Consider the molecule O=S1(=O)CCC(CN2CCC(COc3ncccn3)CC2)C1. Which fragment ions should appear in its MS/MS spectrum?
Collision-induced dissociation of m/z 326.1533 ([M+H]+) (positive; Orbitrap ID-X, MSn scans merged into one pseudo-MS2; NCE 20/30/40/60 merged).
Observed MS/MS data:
strong (>30%): 230.1212 [C11H20NO2S+] 133.0318 [C5H9O2S+]
medium (5-30%): 326.1542 [C15H24N3O3S+] 138.1278 [C9H16N+] 69.0698 [C5H9+]
weak (<5%): 98.0964 [C6H12N+] 67.0541 [C5H7+]
